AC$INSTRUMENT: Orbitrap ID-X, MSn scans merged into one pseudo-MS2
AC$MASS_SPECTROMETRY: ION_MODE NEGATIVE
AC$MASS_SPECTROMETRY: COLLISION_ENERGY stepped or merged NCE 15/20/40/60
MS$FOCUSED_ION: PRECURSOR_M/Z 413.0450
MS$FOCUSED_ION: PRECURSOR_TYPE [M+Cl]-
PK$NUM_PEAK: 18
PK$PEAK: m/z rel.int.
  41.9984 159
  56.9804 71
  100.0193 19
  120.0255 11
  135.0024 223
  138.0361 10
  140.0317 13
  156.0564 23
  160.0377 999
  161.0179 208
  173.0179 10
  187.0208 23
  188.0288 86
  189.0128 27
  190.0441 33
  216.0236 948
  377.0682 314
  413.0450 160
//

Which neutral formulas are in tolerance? C15H15F4N2O3P (-0.1 ppm), C12H23ClO9S (+1.2 ppm), C17H13F3N4OS (-1.6 ppm); 87 CHNOPSFCl formulas within 5 ppm
Neutral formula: C17H13F3N4OS
Neutral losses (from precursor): ClH (hydrogen chloride) to 377.0682
Structure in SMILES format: O=C(NCc1nccnc1-c1ccsc1)Nc1ccc(C(F)(F)F)cc1
